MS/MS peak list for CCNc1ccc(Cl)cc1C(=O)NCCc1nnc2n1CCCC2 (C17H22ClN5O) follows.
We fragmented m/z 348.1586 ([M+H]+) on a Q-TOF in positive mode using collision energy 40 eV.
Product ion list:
                  MZ Relative intensity %                  Ion
             164.027                  100             C9H7ClN+
             167.130                   58             C8H15N4+
             150.104                   50
             182.038                   31            C9H9ClNO+
             138.104                   17             C7H12N3+
             193.109                   12            C9H13N4O+
             140.027                    4             C7H7ClN+
             147.069                    2
